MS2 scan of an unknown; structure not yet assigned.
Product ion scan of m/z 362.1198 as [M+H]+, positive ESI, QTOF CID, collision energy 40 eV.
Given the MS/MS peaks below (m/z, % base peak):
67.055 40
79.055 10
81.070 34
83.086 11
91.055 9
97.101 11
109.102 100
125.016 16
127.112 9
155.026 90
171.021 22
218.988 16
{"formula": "C16H24ClNO4S", "smiles": "COc1cc(C)c(S(=O)(=O)NC2CCOC(C(C)C)C2)cc1Cl"}
